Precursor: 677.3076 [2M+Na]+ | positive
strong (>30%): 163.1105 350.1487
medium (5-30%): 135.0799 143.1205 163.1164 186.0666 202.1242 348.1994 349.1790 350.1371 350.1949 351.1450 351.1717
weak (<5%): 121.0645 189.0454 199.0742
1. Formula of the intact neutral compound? C18H21N3O3
2. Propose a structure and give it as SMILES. COc1ccc(C(NC(=O)c2ccc(C(N)=O)cn2)C(C)C)cc1
3. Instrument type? Bruker timsTOF Pro 2
4. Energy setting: 60 eV
5. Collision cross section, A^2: 256.7
